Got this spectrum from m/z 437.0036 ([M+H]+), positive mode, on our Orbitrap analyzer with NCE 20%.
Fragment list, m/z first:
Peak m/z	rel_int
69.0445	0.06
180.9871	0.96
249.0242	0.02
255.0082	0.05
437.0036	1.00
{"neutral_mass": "435.9971", "precursor_ion": "C20H16Cl3N2OS+", "fragments": "255.0082 C11H9Cl2N2O+; 180.9871 C9H6ClS+; 69.0445 C3H5N2+", "formula": "C20H15Cl3N2OS", "rdbe": "13", "class": "Organoheterocyclic compounds > Benzothiophenes > 1-benzothiophenes", "groups": "benzene ring, thiophene, imidazole, aryl chloride", "smiles": "Clc1ccc(C(Cn2ccnc2)OCc2csc3c(Cl)cccc23)c(Cl)c1", "name": "Sertaconazole"}
